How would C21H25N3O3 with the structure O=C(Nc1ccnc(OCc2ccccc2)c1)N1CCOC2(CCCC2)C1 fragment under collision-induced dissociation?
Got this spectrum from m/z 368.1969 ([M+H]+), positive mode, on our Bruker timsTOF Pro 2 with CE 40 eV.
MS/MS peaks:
227.0823,159 C13H11N2O2+;201.1030,56 C12H13N2O+;149.0354,496 C7H5N2O2+;142.1232,111 C8H16NO+;123.0558,28 C6H7N2O+;
99.0809,33 C6H11O+;91.0549,1000 C7H7+;81.0709,65 C6H9+
